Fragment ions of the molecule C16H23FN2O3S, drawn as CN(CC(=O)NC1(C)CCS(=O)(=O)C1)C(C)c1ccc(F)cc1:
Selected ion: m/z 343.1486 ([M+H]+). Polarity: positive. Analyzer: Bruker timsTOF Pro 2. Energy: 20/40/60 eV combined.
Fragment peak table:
m/z 77.0390:11.3% [C6H5+]|103.0546:46.4% [C8H7+]|123.0610:100.0% [C8H8F+]|150.0587:4.3% [C5H12NO2S+]|221.0962:55.1%|223.0933:3.4%|343.1484:4.2% [C16H24FN2O3S+]
